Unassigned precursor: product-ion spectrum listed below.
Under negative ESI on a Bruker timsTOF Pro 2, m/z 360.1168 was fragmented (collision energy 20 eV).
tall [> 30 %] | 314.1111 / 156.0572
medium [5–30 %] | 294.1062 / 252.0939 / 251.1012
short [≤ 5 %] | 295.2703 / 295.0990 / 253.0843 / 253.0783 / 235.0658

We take [M+HCOO]-, so the intact neutral weighs 360.1168 - 44.9982 = 315.1186 Da.
Taking C17H15F2N3O from the 44 candidates at 10 ppm (+0.9 ppm error, RDBE 11).
Main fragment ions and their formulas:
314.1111 C17H14F2N3O-, loss of formic acid from the adduct (CH2O2)
252.0939 C15H11FN3-, loss of C3H5FO3
156.0572 C9H6N3-, loss of C9H10F2O3
The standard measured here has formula C17H15F2N3O and structure Cc1c(C(=O)NC(C)c2ccc(F)cc2F)ccc2cncn12.
